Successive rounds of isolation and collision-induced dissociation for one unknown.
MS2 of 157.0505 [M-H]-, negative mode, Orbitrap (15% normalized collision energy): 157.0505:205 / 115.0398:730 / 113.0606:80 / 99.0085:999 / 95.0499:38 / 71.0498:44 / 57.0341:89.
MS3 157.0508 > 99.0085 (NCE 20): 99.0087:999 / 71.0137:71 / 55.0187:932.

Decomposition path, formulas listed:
C7H9O4- -(C3H6O)-> C4H3O3-
formula	C7H10O4
class	Organic acids and derivatives > Keto acids and derivatives > Medium-chain keto acids and derivatives
smiles	CC(=O)CC(=O)CCC(=O)O
name	4,6-DIOXOHEPTANOIC ACID
